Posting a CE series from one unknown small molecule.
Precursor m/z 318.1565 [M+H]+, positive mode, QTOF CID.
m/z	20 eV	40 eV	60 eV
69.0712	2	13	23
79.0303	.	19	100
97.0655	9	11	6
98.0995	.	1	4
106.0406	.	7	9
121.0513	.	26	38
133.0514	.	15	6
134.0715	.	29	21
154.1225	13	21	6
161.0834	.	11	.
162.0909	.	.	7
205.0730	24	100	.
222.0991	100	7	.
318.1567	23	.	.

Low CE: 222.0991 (C9H12N5O2+) most intense. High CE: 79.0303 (C4H3N2+) most intense.
{"fragments": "222.0991 C9H12N5O2+; 205.0730 C9H9N4O2+; 161.0834 C8H9N4+; 154.1225 C9H16NO+; 133.0514 C6H5N4+; 121.0513 C5H5N4+; 97.0655 C6H9O+; 79.0303 C4H3N2+", "formula": "C15H19N5O3", "smiles": "O=C(NCCCn1c(-c2ncccn2)noc1=O)C1CCCC1"}
